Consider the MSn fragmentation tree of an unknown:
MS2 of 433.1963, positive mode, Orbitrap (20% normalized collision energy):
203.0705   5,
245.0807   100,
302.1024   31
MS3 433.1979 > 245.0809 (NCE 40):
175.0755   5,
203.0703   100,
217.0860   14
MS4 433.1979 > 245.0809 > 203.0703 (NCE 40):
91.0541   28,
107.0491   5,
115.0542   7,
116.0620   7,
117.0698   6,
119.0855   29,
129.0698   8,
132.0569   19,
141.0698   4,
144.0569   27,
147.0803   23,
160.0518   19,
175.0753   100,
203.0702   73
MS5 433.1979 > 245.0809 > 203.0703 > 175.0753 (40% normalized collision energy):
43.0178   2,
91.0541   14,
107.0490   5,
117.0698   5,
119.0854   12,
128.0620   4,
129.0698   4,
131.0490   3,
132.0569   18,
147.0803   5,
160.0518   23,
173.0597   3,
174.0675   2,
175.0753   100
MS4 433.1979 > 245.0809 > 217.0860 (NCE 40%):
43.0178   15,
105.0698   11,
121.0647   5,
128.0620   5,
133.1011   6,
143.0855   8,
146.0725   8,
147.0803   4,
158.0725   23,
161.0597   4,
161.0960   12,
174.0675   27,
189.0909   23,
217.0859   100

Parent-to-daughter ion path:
C22H29N2O7+ -(C8H16N2O3)-> C14H13O4+ -(C2H2O)-> C12H11O3+ -(CO)-> C11H11O2+
C22H29N2O7+ -(C8H16N2O3)-> C14H13O4+ -(CO)-> C13H13O3+
{"adduct": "[M+H]+", "formula": "C22H28N2O7", "smiles": "Cc1c(CCC(=O)NCC(=O)NC(CC(C)C)C(=O)O)c(=O)oc2c(C)c(O)ccc12", "name": "EiM07-28458"}
